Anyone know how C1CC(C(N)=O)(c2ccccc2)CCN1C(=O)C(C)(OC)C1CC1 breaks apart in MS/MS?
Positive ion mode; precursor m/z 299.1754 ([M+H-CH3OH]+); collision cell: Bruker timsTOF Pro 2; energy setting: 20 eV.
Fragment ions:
95.0491	5
158.0970	2
160.1125	2
186.0918	2
188.1076	3
203.1187	59
231.1128	13
254.1544	20
299.1759	100
